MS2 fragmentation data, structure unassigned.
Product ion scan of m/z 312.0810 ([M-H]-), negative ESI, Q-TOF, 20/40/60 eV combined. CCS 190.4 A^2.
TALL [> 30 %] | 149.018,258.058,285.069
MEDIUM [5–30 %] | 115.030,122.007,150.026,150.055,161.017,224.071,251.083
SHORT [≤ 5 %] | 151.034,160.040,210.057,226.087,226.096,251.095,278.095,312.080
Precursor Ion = C16H14N3O2S-
Neutral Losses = CHN (hydrogen cyanide) to 285.069
Formula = C16H15N3O2S
Rdbe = 11
Groups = amide, phenol, aniline nitrogen, nitrile, benzene ring, thiophene
Smiles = Cc1ccc(C(=O)N2CCc3c(sc(N)c3C#N)C2)cc1O
